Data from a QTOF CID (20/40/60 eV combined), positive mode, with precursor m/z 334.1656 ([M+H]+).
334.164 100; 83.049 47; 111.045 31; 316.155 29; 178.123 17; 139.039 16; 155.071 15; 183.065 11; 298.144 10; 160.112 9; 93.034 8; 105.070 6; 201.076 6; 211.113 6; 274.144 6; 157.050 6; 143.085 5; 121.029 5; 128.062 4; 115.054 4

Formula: C18H23NO5
Precursor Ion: C18H24NO5+
Neutral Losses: H2O (water) to 316.155; H4O2 (two waters) to 298.144
Smiles: Cc1ccccc1C1CN(C(=O)C2=CC(O)C(O)C(O)C2)CCO1
